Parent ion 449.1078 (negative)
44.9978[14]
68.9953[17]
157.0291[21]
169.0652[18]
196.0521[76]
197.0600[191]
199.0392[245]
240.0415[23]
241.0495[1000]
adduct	[M+HCOO]-
neutral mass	404.1107
formula	C20H20O9
precursor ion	C21H21O11-
fragments	241.0495 C14H9O4-, 197.0600 C13H9O2-, 196.0521 C13H8O2-
class	Phenylpropanoids and polyketides > 2-arylbenzofuran flavonoids
name	MMGP
smiles	OCC1OC(Oc2cc(O)cc(-c3cc4ccc(O)cc4o3)c2)C(O)C(O)C1O
instrument	Orbitrap ID-X
collision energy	NCE 60
